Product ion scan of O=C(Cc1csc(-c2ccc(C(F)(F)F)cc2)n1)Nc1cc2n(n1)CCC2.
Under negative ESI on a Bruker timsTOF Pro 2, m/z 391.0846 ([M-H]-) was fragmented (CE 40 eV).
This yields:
* 70.9965: 100
* 94.0421: 8
* 96.9763: 14
* 132.0553: 2
* 160.0888: 2
* 192.0577: 2
* 220.0572: 22
* 242.0258: 8
* 243.0222: 2
* 268.0057: 41
* 391.0809: 4
